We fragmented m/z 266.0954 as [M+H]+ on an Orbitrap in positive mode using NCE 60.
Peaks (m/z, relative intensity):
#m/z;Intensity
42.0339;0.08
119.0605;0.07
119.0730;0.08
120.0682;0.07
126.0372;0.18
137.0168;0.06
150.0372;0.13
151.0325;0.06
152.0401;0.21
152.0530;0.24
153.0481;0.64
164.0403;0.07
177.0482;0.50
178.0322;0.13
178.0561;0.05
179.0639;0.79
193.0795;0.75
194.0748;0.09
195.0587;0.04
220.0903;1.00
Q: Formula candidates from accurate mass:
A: C12H15N3O2S (-1.4 ppm), C6H14F3N3O5 (-1.6 ppm), C12H12F5N (-3.3 ppm); 11 CHNOPSFCl formulas within 5 ppm
Q: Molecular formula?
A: C12H15N3O2S
Q: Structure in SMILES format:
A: Cc1nc(NC(C)C(=O)O)c2c(C)c(C)sc2n1
